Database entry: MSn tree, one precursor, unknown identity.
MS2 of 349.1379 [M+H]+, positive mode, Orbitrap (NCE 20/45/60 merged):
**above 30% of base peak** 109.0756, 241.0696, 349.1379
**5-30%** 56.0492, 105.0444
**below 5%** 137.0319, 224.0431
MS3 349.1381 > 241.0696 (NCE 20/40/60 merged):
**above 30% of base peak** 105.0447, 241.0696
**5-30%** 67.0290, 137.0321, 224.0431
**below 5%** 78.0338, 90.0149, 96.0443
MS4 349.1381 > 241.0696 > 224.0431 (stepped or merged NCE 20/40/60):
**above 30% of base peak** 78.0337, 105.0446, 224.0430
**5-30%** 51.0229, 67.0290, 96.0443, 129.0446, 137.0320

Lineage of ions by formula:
C16H16F3N6+ -(C6H8N2)-> C10H8F3N4+ -(H3N)-> C10H5F3N3+
1. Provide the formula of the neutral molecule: C16H15F3N6
2. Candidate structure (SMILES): Cc1c(CNc2cc(C(F)(F)F)nc(-c3cccnc3)n2)cnn1C
